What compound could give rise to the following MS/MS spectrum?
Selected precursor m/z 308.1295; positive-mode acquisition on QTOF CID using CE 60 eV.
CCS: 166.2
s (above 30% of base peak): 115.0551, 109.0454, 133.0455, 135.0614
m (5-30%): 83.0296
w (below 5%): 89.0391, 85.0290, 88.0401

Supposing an [M+H]+ ion, M works out to 308.1295 - 1.0073 = 307.1222 Da.
Accurate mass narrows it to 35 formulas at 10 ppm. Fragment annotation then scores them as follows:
C16H18FNO4 +0.8 ppm, 100%
C17H14FN5 -3.6 ppm, 99%
C17H19F2NS +5.2 ppm, 99%
C14H15F2N5O -7.3 ppm, 100%
C12H14FN7O2 +9.5 ppm, 100%
Candidates C16H18FNO4 and C14H15F2N5O explain the spectrum equally; C16H18FNO4 is correct (+0.8 ppm, RDBE 8).
Here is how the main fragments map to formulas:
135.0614 C9H8F+, loss of C7H11NO4
133.0455 C9H6F+, loss of C7H13NO4
109.0454 C7H6F+, loss of C9H13NO4; fluorobenzyl
89.0391 C7H5+, loss of C9H14FNO4
Substructure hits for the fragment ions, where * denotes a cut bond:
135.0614 *C1(c2cccc(F)c2)CC1
133.0455 *C1(c2cccc(F)c2)CC1
Identity: 2-{4-[1-(3-fluorophenyl)cyclopropanecarbonyl]morpholin-2-yl}acetic acid, C16H18FNO4, structure O=C(O)CC1CN(C(=O)C2(c3cccc(F)c3)CC2)CCO1.
